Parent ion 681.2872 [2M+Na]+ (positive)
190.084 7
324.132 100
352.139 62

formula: C16H19N5O3
smiles: CC(C(=O)N1CCC(C)(C(=O)O)C1)n1nnc(-c2ccccc2)n1
instrument: Bruker timsTOF Pro 2
collision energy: 40 eV
ccs: 248.3
